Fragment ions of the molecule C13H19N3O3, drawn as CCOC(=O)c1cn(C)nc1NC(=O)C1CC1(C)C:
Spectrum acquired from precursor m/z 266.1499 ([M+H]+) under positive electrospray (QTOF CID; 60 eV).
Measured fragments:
67.0545  4% "C5H7+" | 68.0496  9% "C4H6N+" | 69.0704  9% "C5H9+" | 77.0391  16% "C6H5+" | 79.0551  6% "C6H7+" | 82.0279  2% | 93.0450  3% "C5H5N2+" | 96.0556  2% "C4H6N3+" | 97.0652  23% "C6H9O+" | 124.0511  100% "C5H6N3O+" | 125.0499  2% | 150.0298  4% "C6H4N3O2+"
Ion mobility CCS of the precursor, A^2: 163.7
